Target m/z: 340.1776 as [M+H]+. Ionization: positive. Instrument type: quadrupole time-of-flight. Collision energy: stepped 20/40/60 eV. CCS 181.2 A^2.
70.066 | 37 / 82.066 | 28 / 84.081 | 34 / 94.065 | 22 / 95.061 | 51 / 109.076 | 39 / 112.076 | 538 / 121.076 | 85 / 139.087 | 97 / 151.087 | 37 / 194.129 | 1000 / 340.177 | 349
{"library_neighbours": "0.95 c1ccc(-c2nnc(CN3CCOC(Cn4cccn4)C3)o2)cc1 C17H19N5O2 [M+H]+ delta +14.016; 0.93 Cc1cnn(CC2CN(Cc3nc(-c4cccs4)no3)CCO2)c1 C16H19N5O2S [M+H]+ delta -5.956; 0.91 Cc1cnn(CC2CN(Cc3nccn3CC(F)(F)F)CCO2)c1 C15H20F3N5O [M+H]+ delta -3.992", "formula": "C18H21N5O2", "rdbe": "11", "groups": "tertiary amine, benzene ring, morpholine, pyrazole", "name": "2-[(4-methyl-1H-pyrazol-1-yl)methyl]-4-[(5-phenyl-1,3,4-oxadiazol-2-yl)methyl]morpholine", "smiles": "Cc1cnn(CC2CN(Cc3nnc(-c4ccccc4)o3)CCO2)c1"}
